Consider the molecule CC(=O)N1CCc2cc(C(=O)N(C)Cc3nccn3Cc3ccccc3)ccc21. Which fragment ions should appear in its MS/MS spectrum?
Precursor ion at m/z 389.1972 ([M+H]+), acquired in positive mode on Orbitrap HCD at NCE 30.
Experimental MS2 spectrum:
ABUNDANT, 30-100% | 188.0707,171.0918
LESS ABUNDANT, 5-30% | 146.0600,91.0541
